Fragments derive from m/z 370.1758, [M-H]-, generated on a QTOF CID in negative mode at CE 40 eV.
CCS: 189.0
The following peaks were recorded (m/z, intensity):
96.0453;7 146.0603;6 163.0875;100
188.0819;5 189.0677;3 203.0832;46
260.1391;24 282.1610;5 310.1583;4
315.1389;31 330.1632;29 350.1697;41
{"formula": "C18H24F3N3O2", "groups": "amide; tertiary amine; benzene ring; pyrrolidine; trifluoromethyl", "smiles": "CN(C)C(=O)c1cccc(NC(=O)CN2CCC(C(F)(F)F)C2(C)C)c1"}
